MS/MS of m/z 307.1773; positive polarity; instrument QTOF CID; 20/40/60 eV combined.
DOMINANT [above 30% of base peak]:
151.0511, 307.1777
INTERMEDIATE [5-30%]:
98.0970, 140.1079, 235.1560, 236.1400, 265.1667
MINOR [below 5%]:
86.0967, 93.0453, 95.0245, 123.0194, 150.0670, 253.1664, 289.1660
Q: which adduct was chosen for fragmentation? [M+H]+. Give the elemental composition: C15H22N4O3. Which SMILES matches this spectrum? C(=O)(c1cc2n(n1)CCCO2)N1CCCCCNC(=O)CC1. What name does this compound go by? 5-{5H,6H,7H-pyrazolo[3,2-b][1,3]oxazine-2-carbonyl}-1,5-diazecan-2-one.
